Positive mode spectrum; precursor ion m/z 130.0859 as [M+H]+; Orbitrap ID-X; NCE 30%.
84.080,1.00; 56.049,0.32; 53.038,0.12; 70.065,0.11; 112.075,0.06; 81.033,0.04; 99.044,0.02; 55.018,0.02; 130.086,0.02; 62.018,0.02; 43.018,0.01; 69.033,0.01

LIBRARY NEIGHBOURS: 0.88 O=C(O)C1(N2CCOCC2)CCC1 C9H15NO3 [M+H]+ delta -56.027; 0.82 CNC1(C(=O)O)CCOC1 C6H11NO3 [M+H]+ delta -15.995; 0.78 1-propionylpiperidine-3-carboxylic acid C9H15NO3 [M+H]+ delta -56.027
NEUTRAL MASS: 129.0790
FORMULA: C6H11NO2
FRAGMENTS: 112.075 C6H10NO+, 84.080 C5H10N+, 70.065 C4H8N+, 56.049 C3H6N+, 53.038 C4H5+
SMILES: CNC1(C(=O)O)CCC1
